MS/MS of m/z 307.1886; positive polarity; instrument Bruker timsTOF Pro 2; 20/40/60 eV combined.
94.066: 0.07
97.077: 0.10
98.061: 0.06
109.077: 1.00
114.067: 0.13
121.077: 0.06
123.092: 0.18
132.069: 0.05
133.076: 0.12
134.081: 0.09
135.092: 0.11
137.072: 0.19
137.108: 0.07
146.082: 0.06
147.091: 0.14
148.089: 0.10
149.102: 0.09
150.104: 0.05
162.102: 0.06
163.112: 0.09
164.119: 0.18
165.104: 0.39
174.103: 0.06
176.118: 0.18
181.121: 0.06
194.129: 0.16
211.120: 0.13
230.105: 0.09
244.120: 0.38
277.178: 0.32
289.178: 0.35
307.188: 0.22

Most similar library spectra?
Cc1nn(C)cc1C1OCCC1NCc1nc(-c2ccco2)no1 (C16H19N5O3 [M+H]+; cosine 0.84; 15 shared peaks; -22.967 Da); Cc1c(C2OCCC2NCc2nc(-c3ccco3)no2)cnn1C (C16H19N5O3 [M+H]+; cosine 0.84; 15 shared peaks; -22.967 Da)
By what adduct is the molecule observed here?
[M+H]+
Which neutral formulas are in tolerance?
C14H22N6O2 (+2.9 ppm), C9H23ClN10 (+5.7 ppm), C19H24F2O (+5.9 ppm), C11H23F5N4 (-9.7 ppm); 19 CHNOPSFCl formulas within 10 ppm
Best-fit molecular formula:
C14H22N6O2
Structural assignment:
CN(C)c1noc(CNC2CCOC2c2cn(C)nc2C)n1
